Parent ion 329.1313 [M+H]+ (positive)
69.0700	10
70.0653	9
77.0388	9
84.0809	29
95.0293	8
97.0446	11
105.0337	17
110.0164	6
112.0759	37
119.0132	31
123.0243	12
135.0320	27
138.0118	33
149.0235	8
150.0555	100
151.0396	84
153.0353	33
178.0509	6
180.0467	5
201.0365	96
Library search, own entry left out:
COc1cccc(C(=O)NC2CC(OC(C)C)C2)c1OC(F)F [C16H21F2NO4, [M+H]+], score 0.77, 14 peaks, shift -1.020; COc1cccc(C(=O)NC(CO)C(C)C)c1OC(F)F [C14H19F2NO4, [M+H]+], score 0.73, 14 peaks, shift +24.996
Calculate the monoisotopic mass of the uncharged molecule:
328.1235
Identify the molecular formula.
C15H18F2N2O4
Peak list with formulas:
201.0365 C9H7F2O3+; 135.0320 C7H5NO2+; 123.0243 C7H4FO+; 119.0132 C7H3O2+; 112.0759 C6H10NO+; 105.0337 C7H5O+; 84.0809 C5H10N+; 69.0700 C5H9+
Contained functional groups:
amide, lactam, methoxy, benzene ring
Annotated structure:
COc1cccc(C(=O)NC2CCCCNC2=O)c1OC(F)F
Identified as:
2-(difluoromethoxy)-3-methoxy-N-(2-oxoazepan-3-yl)benzamide
Instrument:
Bruker timsTOF Pro 2
CE:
40 eV
Collision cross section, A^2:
167.8
